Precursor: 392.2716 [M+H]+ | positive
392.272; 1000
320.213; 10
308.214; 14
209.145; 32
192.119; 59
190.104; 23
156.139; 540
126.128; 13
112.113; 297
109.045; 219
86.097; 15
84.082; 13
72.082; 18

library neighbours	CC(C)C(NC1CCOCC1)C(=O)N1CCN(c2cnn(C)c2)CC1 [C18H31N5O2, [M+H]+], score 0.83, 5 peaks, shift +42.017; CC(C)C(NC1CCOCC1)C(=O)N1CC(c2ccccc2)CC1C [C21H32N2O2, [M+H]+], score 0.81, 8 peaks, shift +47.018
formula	C22H34FN3O2
fragments	156.139 C9H18NO+; 112.113 C7H14N+; 109.045 C7H6F+
smiles	C1COCCC1NC(C(=O)NC1CCN(Cc2ccc(F)cc2)CC1)C(C)C
name	N-{1-[(4-fluorophenyl)methyl]piperidin-4-yl}-3-methyl-2-[(oxan-4-yl)amino]butanamide
instrument	Bruker timsTOF Pro 2
collision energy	stepped 20/40/60 eV
ccs	198.7
